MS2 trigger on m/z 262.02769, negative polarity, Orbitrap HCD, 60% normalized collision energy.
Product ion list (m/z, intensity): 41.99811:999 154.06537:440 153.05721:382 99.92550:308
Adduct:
[M-H]-
Formulas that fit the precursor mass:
C13H10ClNO3 (+0.2 ppm), C6H16Cl2N3O2P (-2.9 ppm), C9H11FNO5P (-3.5 ppm); 18 CHNOPSFCl formulas within 5 ppm
So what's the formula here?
C13H10ClNO3
Fragment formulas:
41.99811 CNO-
Give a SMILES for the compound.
O=C(O)c1ccc(=O)n(Cc2ccccc2Cl)c1
